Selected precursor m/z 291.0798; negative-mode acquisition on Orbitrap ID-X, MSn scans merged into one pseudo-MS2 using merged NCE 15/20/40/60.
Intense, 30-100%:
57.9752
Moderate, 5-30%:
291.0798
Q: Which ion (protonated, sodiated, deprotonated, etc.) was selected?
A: [M-H]-
Q: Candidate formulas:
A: C13H18ClFO4 (-2.4 ppm), C14H16N2O3S (-3.7 ppm), C12H10F2N6O (-4.6 ppm); 24 CHNOPSFCl formulas within 5 ppm
Q: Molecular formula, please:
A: C14H16N2O3S
Q: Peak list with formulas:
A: 57.9752 CNS-
Q: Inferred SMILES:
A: CCOC(=O)C1=C(C)NC(S)=NC1c1cccc(O)c1
Q: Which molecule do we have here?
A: (S)-Monastrol
